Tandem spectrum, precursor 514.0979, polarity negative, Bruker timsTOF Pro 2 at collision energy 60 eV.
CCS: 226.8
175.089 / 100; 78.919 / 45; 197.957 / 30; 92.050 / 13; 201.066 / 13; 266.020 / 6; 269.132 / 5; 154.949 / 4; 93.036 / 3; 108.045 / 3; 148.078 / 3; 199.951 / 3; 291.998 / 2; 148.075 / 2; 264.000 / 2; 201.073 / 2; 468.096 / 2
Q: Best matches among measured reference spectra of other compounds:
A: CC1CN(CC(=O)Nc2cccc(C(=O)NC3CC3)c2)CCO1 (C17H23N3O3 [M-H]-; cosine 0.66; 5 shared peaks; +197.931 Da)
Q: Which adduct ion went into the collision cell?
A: [M+HCOO]-
Q: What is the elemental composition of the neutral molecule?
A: C23H24BrN3O3
Q: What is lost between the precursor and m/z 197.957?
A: C17H20N2O4
Q: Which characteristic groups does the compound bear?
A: amide; benzene ring; piperidine; aryl bromide
Q: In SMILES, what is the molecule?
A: O=C(NC1CC1)c1cccc(NC(=O)C2CCN(C(=O)c3ccc(Br)cc3)CC2)c1
